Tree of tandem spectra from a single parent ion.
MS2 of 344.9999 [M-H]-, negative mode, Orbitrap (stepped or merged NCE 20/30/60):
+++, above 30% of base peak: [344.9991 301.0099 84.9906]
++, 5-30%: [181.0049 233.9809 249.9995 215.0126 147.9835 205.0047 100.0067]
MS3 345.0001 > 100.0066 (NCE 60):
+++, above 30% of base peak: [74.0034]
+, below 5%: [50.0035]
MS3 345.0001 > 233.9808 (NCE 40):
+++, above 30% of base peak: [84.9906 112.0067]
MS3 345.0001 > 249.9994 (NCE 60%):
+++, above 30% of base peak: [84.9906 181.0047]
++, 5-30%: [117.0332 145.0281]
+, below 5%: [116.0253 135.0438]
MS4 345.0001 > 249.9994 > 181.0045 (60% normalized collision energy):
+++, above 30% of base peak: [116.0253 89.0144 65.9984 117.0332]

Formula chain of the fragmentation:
C12H5ClF3N4O3- -(C4H3N2O2)-> C8H2ClF3N2O-
Formula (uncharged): C12H6ClF3N4O3. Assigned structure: O=C(O)c1cnn(-c2nc3cc(OC(F)(F)F)c(Cl)cc3[nH]2)c1.
